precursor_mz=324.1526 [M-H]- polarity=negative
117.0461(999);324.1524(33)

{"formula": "C19H20FN3O", "name": "N-[2-(1H-1,3-benzodiazol-1-yl)-1-(4-fluorophenyl)ethyl]butanamide", "smiles": "CCCC(=O)NC(Cn1cnc2ccccc21)c1ccc(F)cc1", "instrument": "Bruker timsTOF Pro 2", "collision_energy": "stepped 20/40/60 eV", "ccs": "178.3"}
